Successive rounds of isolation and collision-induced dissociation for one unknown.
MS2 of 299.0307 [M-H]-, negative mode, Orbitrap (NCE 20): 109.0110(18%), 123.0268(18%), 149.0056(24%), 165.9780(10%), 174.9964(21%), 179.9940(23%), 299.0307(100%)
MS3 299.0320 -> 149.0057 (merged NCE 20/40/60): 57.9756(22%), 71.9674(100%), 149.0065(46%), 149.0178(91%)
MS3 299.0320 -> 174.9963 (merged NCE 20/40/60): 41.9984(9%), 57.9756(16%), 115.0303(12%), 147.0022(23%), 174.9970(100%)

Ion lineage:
C15H11N2OS2- -(C7H6N2S)-> C8H5OS-
C15H11N2OS2- -(C7H8S)-> C8H3N2OS-
What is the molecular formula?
C15H12N2OS2
2D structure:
c1cccc(SCC(=O)Nc2ccc3scnc3c2)c1
